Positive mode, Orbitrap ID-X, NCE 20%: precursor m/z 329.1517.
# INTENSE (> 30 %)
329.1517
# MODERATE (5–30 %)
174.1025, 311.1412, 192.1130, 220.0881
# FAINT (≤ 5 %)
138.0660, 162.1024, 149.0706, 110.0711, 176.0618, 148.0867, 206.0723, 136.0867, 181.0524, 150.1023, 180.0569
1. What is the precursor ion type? [M+H]+
2. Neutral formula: C16H17FN6O
3. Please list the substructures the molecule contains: nitrile, pyridine, aryl fluoride
4. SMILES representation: N#Cc1cnc(NCC2CCC(c3nc(C4CC4)n[nH]3)O2)c(F)c1
5. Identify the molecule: 6-({[(2R,5S)-5-(3-cyclopropyl-1H-1,2,4-triazol-5-yl)oxolan-2-yl]methyl}amino)-5-fluoropyridine-3-carbonitrile
